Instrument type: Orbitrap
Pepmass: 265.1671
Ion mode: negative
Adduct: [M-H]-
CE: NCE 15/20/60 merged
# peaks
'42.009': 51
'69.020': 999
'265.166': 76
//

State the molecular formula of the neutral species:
C13H22N4O2
Assign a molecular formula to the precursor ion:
C13H21N4O2-
Annotation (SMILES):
C1(CC(=O)O)(n2cnnn2)CCC(C(C)(C)C)CC1
